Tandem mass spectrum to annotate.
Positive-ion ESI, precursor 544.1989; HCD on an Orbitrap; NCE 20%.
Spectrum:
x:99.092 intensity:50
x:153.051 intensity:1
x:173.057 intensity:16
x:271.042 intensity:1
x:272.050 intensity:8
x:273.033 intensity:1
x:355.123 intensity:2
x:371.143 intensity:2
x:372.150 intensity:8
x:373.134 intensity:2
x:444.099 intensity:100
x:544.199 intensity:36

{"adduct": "[M+H]+", "formula": "C27H28F3N5O2S", "smiles": "CC(Oc1cc(-n2cnc3ccc(CN4CCN(C)CC4)cc32)sc1C(N)=O)c1ccccc1C(F)(F)F"}
